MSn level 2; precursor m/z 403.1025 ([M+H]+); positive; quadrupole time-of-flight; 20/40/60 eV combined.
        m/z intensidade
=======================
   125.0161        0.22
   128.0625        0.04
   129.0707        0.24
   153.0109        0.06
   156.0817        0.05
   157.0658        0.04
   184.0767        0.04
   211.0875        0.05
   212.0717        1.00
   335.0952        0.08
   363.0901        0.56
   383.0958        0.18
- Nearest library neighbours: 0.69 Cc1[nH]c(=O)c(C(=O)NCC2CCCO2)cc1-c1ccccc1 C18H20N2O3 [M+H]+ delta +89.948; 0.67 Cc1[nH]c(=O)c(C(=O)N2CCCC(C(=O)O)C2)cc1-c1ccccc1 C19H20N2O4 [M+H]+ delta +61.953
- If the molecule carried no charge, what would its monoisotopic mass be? 402.0947
- Proposed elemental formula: C21H17ClF2N2O2
- Assigned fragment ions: 383.0958 C21H17ClFN2O2+, 363.0901 C21H16ClN2O2+, 212.0717 C13H10NO2+
- Characteristic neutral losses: FH (hydrogen fluoride) to 383.0958
- Elucidated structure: Cc1[nH]c(=O)c(C(=O)NCC(F)(F)c2ccc(Cl)cc2)cc1-c1ccccc1
